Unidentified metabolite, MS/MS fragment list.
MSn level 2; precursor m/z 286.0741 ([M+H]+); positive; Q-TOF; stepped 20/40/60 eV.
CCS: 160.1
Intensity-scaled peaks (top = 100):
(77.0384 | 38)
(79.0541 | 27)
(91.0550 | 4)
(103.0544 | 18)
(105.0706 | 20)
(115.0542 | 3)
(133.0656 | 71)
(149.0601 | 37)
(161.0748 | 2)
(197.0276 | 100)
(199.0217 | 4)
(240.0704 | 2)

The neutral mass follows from [M+H]+ as 286.0741 - 1.0073 = 285.0668 Da.
Formula: C12H15NO5S, -0.9 ppm, RDBE 6 (one of 34 candidates at 10 ppm).
Major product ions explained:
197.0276 C9H9O3S+, loss of C3H7NO2
133.0656 C9H9O+, loss of C3H7NO4S
105.0706 C8H9+, loss of C4H7NO5S
103.0544 C8H7+, loss of C4H9NO5S
91.0550 C7H7+, loss of C5H9NO5S; benzyl/tropylium
79.0541 C6H7+, loss of C6H9NO5S
77.0384 C6H5+, loss of C6H11NO5S; phenyl
Which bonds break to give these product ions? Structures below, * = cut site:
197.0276 *S(=O)(=O)c1ccc2c(c1)CC(C)O2
133.0656 *c1ccc2c(c1)CC(C)O2
The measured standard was 2-(N-methyl-2-methyl-2,3-dihydro-1-benzofuran-5-sulfonamido)acetic acid (C12H15NO5S), SMILES CC1Cc2cc(S(=O)(=O)N(C)CC(=O)O)ccc2O1.
